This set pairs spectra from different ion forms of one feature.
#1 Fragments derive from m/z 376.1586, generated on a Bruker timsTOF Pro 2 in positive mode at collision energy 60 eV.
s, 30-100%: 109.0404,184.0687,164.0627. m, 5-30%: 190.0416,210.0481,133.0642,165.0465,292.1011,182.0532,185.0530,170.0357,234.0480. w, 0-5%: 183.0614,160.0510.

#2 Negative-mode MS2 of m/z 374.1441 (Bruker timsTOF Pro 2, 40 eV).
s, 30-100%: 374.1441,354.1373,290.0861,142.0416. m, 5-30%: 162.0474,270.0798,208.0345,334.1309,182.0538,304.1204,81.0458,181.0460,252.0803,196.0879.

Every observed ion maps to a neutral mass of 375.1513 from 376.1586 as [M+H]+, 375.1514 from 374.1441 as [M-H]-.
- Neutral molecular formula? C18H19F2N5O2
- Main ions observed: from the [M+H]+ precursor, 292.1011 C13H12F2N5O+; 210.0481 C9H6F2N3O+; 190.0416 C9H5FN3O+; 184.0687 C8H8F2N3+; 182.0532 C8H6F2N3+
- Exam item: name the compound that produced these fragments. N-[2-(difluoromethyl)-1H-1,3-benzodiazol-5-yl]-5-methyl-1-(oxan-4-yl)-1H-pyrazole-4-carboxamide
- Structure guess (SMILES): Cc1c(C(=O)Nc2ccc3[nH]c(C(F)F)nc3c2)cnn1C1CCOCC1
